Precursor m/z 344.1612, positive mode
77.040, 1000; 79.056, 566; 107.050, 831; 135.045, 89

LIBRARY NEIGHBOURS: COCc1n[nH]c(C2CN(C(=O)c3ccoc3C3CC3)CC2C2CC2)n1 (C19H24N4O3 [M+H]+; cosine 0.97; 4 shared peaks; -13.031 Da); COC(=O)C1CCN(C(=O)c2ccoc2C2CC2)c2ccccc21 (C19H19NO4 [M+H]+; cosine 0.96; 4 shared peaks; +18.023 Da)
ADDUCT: [M+H]+
CANDIDATE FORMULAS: C9H23FN7O4P (+1.8 ppm), C18H21N3O4 (+2.1 ppm), C13H30ClN3OS2 (+5.9 ppm); 51 CHNOPSFCl formulas within 10 ppm
FORMULA: C18H21N3O4
FRAGMENTS: 135.045 C8H7O2+, 107.050 C7H7O+, 79.056 C6H7+, 77.040 C6H5+
GROUPS: amide; morpholine; furan
SMILES: CC1OCCN(C(=O)c2ccoc2C2CC2)C1c1nc(C2CC2)no1
INSTRUMENT: Bruker timsTOF Pro 2
COLLISION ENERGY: 60 eV
CCS: 180.9
